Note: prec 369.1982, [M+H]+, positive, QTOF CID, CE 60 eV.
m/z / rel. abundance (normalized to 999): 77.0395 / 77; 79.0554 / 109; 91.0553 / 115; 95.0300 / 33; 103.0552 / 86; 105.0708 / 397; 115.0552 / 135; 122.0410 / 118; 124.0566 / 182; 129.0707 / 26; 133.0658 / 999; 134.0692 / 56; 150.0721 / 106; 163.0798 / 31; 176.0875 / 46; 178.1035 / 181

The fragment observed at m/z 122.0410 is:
C7H5FN+
Predicted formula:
C22H25FN2O2
Hydrogen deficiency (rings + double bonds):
11
Write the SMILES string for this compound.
O=C(CC1OCCc2ccccc21)NC1CCN(c2ccc(F)cc2)CC1
